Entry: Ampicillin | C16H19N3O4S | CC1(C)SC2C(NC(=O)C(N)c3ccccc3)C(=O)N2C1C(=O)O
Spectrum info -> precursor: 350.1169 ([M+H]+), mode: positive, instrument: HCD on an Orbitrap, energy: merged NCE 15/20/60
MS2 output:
(106.0650, 100) C7H8N+
(192.0480, 29) C10H10NOS+
(160.0427, 28) C6H10NO2S+
(174.0552, 26) C10H8NO2+
(114.0370, 17) C5H8NS+
(118.0650, 16) C8H8N+
(79.0540, 15) C6H7+
(114.0007, 14) C4H4NOS+
(70.0650, 9) C4H8N+
(91.0540, 7) C7H7+
(146.0600, 5) C9H8NO+
(164.0530, 4)
(350.1171, 4) C16H20N3O4S+
(74.0057, 4) C2H4NS+
(211.0718, 4) C9H11N2O4+
(121.0105, 4)
